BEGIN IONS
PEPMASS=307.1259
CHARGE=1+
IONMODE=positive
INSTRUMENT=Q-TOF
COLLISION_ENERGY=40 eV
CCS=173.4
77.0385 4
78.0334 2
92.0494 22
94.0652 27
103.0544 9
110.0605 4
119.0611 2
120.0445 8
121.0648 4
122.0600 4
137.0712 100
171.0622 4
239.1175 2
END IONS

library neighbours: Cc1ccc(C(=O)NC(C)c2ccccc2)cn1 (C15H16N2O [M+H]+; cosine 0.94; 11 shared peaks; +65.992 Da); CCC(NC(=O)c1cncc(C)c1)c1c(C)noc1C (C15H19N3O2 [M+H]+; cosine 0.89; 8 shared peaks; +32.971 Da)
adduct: [M+H]+
formula: C16H16F2N2O2
precursor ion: C16H17F2N2O2+
diagnostic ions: 77.0385 = phenyl
groups: amide, benzene ring, pyridine
smiles: Cc1ccc(C(=O)NC(C)c2ccc(OC(F)F)cc2)cn1
